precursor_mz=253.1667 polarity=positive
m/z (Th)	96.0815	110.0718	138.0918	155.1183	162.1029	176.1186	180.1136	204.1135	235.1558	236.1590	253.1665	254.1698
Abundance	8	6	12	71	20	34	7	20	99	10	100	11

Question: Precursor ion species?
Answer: [M+H]+
Question: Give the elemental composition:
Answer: C12H20N4O2
Question: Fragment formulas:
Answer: 235.1558 C12H19N4O+, 176.1186 C10H14N3+, 155.1183 C8H15N2O+
Question: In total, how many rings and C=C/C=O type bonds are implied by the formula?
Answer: 5
Question: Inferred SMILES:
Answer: CNC(=O)CC1(O)CCCN(Cc2cc[nH]n2)C1
Question: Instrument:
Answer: Bruker timsTOF Pro 2
Question: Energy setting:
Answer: 20 eV
Question: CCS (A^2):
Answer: 157.4
